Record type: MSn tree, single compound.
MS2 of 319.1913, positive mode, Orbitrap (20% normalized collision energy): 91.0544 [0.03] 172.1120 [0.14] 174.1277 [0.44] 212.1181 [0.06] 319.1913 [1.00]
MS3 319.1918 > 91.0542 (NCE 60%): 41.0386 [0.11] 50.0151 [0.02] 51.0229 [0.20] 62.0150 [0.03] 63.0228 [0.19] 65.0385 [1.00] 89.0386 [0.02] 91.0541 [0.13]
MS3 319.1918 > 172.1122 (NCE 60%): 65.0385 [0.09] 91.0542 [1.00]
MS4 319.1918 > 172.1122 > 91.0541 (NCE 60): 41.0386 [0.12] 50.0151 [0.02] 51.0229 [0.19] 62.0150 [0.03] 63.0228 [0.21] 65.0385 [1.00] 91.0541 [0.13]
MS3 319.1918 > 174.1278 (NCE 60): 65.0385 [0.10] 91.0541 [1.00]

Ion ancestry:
C20H23N4+ -(C13H16N4)-> C7H7+
C20H23N4+ -(C8H9N3)-> C12H14N+ -(C5H7N)-> C7H7+
C20H23N4+ -(C8H7N3)-> C12H16N+
adduct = [M+H]+
formula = C20H22N4
name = N-(1-benzylpiperidin-4-yl)quinazolin-4-amine
smiles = c1ccc(CN2CCC(Nc3ncnc4ccccc34)CC2)cc1
